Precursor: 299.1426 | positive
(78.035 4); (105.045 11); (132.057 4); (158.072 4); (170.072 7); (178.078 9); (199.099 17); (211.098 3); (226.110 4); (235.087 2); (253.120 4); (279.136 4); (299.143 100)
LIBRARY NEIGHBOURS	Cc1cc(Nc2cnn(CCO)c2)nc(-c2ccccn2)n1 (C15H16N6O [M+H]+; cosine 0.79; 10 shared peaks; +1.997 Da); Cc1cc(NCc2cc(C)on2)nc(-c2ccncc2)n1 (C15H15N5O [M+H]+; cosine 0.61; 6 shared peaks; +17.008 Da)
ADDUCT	[M+H]+
NEUTRAL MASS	298.1342
FORMULA	C15H15FN6
FRAGMENTS	279.136 C15H15N6+, 253.120 C13H13N6+, 170.072 C10H8N3+, 158.072 C9H8N3+, 78.035 C5H4N+
GROUPS	pyridine; pyrazole; pyrimidine
SMILES	Cc1cc(Nc2cnn(CCF)c2)nc(-c2ccccn2)n1
NAME	N-[1-(2-fluoroethyl)-1H-pyrazol-4-yl]-6-methyl-2-(pyridin-2-yl)pyrimidin-4-amine
INSTRUMENT	Bruker timsTOF Pro 2
COLLISION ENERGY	20/40/60 eV combined
